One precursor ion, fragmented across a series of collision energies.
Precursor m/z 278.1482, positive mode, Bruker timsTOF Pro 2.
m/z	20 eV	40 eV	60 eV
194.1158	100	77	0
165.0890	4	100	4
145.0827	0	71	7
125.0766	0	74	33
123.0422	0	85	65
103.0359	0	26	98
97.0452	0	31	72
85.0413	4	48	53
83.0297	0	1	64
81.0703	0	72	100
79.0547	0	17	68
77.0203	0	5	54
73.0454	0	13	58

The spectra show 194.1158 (C9H15F3N+) as the strongest signal at low energy, with 81.0703 (C6H9+) taking its place at high energy.
Q: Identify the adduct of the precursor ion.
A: [M+H]+
Q: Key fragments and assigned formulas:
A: 194.1158 C9H15F3N+; 165.0890 C8H12F3+; 145.0827 C8H11F2+; 125.0766 C8H10F+; 123.0422 C5H6F3+; 103.0359 C5H5F2+; 97.0452 C6H6F+; 85.0413 C3H5N2O+
Q: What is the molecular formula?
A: C12H18F3N3O
Q: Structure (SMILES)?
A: Cc1noc(CNC2CCCCC2CC(F)(F)F)n1
